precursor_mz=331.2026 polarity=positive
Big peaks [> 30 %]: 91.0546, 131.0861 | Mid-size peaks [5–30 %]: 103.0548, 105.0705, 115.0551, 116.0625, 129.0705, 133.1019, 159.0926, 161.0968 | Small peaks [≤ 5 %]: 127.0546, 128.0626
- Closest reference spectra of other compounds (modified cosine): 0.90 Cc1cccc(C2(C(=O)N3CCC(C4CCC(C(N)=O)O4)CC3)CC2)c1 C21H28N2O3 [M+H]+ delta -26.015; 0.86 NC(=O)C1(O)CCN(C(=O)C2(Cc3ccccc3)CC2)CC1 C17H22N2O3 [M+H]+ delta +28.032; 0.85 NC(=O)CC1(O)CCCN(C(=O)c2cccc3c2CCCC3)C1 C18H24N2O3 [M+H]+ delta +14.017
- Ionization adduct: [M+H]+
- Candidate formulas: C16H27FN2O4 (-0.5 ppm), C19H26N2O3 (+3.0 ppm), C13H28F2N2O5 (-4.0 ppm); 25 CHNOPSFCl formulas within 10 ppm
- MolecularFormula: C19H26N2O3
- Substructures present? amide, benzene ring, pyrrolidine
- Canonical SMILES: CN(C)C(=O)C1CCCN1C(=O)COc1ccc2c(c1)CCCC2
- Instrument: Bruker timsTOF Pro 2
- Which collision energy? 60 eV
- Collision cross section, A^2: 184.4
